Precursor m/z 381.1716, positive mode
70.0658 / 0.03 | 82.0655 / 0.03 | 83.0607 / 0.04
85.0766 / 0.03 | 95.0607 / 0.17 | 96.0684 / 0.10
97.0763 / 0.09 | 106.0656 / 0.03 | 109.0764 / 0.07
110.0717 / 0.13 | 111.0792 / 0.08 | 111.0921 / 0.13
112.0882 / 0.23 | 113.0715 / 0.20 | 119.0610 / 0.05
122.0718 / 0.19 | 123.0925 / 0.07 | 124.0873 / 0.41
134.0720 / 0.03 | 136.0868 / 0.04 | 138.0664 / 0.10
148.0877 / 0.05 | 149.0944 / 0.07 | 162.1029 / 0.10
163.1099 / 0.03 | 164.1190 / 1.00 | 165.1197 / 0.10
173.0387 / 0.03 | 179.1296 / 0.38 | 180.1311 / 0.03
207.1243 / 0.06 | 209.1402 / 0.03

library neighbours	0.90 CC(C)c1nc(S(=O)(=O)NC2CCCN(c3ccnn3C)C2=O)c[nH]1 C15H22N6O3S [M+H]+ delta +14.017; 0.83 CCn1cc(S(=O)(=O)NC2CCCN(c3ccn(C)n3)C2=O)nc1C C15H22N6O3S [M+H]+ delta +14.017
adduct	[M+H]+
formula	C16H24N6O3S
fragments	179.1296 C9H15N4+; 164.1190 C9H14N3+; 124.0873 C6H10N3+
smiles	Cc1cc(N2CCCC(NS(=O)(=O)c3c[nH]c(C(C)C)n3)C2=O)n(C)n1
instrument	Bruker timsTOF Pro 2
collision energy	60 eV
ccs	189.1
